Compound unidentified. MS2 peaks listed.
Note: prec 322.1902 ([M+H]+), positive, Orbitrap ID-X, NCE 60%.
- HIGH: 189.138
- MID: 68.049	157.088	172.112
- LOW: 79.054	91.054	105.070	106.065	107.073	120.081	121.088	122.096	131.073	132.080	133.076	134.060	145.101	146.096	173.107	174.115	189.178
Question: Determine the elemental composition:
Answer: C20H23N3O
Question: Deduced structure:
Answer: O=C(Nc1ccccc1C)N(C1=NCCC1)c1ccc(C)c(C)c1
